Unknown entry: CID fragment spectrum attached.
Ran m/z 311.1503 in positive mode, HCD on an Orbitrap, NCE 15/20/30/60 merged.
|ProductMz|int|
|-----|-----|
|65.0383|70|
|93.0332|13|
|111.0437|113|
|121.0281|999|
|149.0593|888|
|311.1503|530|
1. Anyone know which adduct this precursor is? [M+H]+
2. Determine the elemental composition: C17H18N4O2
3. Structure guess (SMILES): CCOc1ccc(C(=O)Nc2nc3cccnc3n2CC)cc1
